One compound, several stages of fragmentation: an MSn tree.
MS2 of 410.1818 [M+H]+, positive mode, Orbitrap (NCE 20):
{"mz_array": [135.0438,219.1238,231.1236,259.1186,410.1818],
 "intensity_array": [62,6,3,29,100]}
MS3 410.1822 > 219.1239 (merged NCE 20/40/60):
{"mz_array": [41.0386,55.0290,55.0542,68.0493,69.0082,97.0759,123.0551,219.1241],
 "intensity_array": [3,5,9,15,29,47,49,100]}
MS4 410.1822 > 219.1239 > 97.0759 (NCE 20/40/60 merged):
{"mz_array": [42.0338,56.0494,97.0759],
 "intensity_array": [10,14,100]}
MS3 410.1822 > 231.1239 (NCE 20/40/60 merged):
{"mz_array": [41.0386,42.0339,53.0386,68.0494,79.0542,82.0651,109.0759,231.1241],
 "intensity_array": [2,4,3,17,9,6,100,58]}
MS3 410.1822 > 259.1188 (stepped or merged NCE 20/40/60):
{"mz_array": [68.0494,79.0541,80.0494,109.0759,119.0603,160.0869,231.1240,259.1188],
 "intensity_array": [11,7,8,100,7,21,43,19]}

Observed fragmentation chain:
C21H24N5O4+ -(C10H9NO3)-> C11H15N4O+ -(C6H6N2O)-> C5H9N2+
C21H24N5O4+ -(C9H9NO3)-> C12H15N4O+
C21H24N5O4+ -(C8H9NO2)-> C13H15N4O2+
Provide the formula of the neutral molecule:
C21H23N5O4
Translate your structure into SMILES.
Cc1cc(C)n(-c2nc(C)c(C)c(=O)n2CC(=O)NCc2ccc3c(c2)OCO3)n1
